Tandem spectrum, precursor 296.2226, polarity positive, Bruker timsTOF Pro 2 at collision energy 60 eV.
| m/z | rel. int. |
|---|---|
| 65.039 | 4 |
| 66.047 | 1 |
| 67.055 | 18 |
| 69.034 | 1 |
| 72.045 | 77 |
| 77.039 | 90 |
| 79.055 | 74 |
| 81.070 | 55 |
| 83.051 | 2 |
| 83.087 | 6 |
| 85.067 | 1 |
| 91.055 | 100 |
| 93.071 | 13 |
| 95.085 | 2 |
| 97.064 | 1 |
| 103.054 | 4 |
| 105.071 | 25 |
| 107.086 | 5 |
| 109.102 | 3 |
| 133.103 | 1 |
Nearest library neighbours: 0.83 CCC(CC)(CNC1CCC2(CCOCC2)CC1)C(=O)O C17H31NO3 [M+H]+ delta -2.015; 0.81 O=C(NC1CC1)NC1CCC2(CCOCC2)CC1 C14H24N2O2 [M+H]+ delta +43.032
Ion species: [M+H]+
Which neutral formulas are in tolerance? C10H29N7OS (-0.4 ppm), C14H30FNO4 (-1.9 ppm), C17H29NO3 (+2.0 ppm), C10H26FN7O2 (+7.2 ppm); 8 CHNOPSFCl formulas within 10 ppm
Neutral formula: C17H29NO3
Assigned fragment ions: 91.055 C7H7+; 81.070 C6H9+; 79.055 C6H7+; 77.039 C6H5+; 72.045 C3H6NO+
Product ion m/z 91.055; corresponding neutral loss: C10H23NO3
How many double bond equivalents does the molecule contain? 4
Predicted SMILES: O=C(NC1(CCO)CCOCC1)C1CC1C1CCCCC1
Which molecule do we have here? 2-cyclohexyl-N-[4-(2-hydroxyethyl)oxan-4-yl]cyclopropane-1-carboxamide
